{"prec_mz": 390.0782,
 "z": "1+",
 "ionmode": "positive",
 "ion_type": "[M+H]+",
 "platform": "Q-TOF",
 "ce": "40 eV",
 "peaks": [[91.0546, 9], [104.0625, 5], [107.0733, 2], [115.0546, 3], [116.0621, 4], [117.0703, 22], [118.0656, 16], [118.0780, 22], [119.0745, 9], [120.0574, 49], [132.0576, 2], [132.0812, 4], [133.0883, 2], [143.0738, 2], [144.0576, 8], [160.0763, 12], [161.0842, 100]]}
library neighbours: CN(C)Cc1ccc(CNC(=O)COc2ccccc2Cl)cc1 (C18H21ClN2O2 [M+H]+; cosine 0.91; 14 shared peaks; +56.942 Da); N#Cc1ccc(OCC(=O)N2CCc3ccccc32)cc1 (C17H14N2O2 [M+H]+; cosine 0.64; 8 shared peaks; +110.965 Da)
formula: C19H17Cl2N3O2
smiles: O=C(COc1ccc(Cl)cc1Cl)NCc1ccc(Cn2cccn2)cc1
